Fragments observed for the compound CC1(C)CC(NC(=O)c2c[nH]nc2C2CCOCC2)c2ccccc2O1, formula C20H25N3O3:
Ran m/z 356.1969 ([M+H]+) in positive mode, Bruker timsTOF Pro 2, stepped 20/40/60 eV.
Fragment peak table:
[91.055,9]|[107.050,9]|[119.050,12]|[133.065,6]|[146.073,8]|[161.097,100]|[179.083,5]|[196.109,5]
